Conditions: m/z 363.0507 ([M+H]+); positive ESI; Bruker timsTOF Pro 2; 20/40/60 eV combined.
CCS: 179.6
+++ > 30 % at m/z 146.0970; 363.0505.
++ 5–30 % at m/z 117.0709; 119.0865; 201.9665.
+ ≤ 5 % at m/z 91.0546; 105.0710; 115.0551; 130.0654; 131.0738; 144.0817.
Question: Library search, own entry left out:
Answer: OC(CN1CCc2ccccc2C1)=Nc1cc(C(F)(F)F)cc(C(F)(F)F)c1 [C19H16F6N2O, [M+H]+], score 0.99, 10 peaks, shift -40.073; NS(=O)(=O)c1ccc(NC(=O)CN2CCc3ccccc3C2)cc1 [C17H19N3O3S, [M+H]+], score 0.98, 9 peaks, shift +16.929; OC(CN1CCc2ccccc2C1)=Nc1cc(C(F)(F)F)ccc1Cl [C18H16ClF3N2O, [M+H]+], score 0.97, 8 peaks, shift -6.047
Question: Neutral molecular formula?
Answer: C17H16BrFN2O
Question: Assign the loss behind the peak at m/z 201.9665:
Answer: C10H11NO
Question: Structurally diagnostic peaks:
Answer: 91.0546 = benzyl/tropylium
Question: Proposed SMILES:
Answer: O=C(CN1CCc2ccccc2C1)Nc1ccc(Br)cc1F
